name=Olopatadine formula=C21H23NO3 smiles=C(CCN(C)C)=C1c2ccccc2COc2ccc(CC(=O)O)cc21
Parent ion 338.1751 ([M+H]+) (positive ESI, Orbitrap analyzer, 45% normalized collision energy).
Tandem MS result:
mz | height [%]
58.065 | 56
84.081 | 66
117.070 | 36
141.070 | 27
165.055 | 100
232.088 | 33
247.112 | 73
